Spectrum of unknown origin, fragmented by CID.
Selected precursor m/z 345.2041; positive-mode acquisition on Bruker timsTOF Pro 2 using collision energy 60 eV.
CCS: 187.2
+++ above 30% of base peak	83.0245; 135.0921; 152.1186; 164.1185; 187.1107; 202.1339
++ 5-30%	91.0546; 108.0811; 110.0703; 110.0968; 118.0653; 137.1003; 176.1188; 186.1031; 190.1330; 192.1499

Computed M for [M+H]+: 345.2041 - 1.0073 = 344.1968
Candidates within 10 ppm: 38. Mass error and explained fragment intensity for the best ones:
C17H24N6O2 +2.2 ppm, 94%
C12H22F2N10 -8.3 ppm, 90%
C15H23F3N6 +9.3 ppm, 90%
C22H24N4 -9.5 ppm, 88%
Top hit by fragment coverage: C17H24N6O2 [+2.2 ppm, RDBE 9]
Peak-by-peak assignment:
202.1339 C12H16N3+, loss of C5H9N3O2
164.1185 C9H14N3+, loss of C8H11N3O2
152.1186 C8H14N3+, loss of C9H11N3O2
135.0921 C8H11N2+, loss of C9H14N4O2
83.0245 C3H3N2O+, loss of C14H22N4O
Annotation: CCc1cc(CC)nc(N2CCC(NC(C)=O)(c3nc(C)no3)C2)n1, C17H24N6O2
